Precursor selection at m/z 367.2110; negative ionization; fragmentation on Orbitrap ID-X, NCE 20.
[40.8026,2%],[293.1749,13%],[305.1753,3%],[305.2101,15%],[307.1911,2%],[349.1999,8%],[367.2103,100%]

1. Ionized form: [M-H]-
2. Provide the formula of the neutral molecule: C20H32O6
3. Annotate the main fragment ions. 349.1999 C20H29O5-, 305.2101 C19H29O3-, 293.1749 C17H25O4-
4. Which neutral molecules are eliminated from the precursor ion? H2O (water) to 349.1999
5. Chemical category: Diterpenoids
6. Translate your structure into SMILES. C=C1CCC2C(C)(CO)C(O)CCC2(C)C1CC=C(C(=O)O)C(O)CO
